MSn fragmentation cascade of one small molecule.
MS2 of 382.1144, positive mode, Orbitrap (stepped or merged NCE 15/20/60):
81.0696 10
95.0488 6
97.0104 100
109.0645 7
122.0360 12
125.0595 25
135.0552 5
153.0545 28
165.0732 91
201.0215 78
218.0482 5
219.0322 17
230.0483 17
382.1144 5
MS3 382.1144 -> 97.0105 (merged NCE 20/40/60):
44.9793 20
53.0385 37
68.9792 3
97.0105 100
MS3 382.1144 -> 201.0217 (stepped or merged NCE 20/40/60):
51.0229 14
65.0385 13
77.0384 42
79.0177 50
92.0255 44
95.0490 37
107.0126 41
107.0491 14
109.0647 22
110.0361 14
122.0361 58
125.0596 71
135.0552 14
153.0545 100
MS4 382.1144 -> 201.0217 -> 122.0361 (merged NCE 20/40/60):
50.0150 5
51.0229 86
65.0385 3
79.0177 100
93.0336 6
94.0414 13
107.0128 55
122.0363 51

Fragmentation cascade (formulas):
C18H24NO4S2+ -(C13H19NO4S)-> C5H5S+
C18H24NO4S2+ -(C10H15NS)-> C8H9O4S+ -(CH3O2S)-> C7H6O2+
1. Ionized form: [M+H]+
2. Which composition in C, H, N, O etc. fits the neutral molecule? C18H23NO4S2
3. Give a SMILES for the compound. COc1ccc(S(=O)(=O)NCC2(c3cccs3)CCCC2)c(OC)c1
